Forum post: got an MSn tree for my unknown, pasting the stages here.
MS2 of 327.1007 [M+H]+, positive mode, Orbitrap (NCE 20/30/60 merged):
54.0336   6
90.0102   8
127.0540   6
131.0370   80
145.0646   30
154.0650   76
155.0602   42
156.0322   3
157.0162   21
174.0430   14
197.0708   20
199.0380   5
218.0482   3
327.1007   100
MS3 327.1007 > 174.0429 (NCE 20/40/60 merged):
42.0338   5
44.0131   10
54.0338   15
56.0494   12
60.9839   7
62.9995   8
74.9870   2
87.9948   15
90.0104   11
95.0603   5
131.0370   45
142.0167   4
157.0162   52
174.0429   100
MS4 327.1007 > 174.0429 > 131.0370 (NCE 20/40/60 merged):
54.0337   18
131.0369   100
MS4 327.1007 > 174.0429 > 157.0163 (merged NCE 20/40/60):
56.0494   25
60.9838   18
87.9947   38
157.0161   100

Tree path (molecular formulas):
C17H16ClN4O+ -(C11H7N)-> C6H9ClN3O+ -(CHNO)-> C5H8ClN2+
C17H16ClN4O+ -(C11H7N)-> C6H9ClN3O+ -(H3N)-> C6H6ClN2O+
Provide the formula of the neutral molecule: C17H15ClN4O
Any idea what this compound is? 4-chloro-1,3-dimethyl-N'-(1-naphthylmethylene)-1H-pyrazole-5-carbohydrazide
Structural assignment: Cc1nn(C)c(C(=O)NN=Cc2cccc3ccccc23)c1Cl
